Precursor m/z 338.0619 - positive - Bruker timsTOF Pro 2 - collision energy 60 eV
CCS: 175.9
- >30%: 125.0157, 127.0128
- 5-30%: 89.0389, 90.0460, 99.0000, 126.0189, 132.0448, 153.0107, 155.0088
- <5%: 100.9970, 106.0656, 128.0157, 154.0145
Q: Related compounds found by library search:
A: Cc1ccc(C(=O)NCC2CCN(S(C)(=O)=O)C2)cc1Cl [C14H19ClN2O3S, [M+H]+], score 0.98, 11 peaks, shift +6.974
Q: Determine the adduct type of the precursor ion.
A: [M+H]+
Q: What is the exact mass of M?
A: 337.0539
Q: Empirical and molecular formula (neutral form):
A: C16H16ClNO3S
Q: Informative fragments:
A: 125.0157 = chlorobenzyl
Q: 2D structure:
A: Cc1cc(C(=O)Nc2ccccc2CS(C)(=O)=O)ccc1Cl
